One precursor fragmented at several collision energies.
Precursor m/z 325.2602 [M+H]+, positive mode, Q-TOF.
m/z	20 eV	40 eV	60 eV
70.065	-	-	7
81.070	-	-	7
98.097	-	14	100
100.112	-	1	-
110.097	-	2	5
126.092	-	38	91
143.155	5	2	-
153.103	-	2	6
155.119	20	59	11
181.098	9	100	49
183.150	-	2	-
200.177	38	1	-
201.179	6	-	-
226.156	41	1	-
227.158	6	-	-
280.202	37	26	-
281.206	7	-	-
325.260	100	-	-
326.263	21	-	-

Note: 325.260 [C17H33N4O2+] is the top peak at low CE, replaced by 98.097 [C6H12N+] once the energy is high.
Question: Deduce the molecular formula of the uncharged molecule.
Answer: C17H32N4O2
Question: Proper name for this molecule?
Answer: 1-cyclohexyl-3-(2-{2-[(dimethylamino)methyl]piperidin-1-yl}-2-oxoethyl)urea
Question: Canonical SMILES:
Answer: C(=O)(NCC(=O)N1CCCCC1CN(C)C)NC1CCCCC1
